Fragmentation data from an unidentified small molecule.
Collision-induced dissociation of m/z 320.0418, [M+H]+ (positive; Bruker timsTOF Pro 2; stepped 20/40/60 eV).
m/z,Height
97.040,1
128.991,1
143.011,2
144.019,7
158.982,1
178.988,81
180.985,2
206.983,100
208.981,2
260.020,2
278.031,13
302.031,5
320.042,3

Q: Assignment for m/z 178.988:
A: C7H3ClF3+
Q: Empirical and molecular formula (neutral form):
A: C12H9ClF3N3O2
Q: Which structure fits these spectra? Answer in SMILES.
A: Cc1nc(CNC(=O)c2cc(Cl)cc(C(F)(F)F)c2)no1
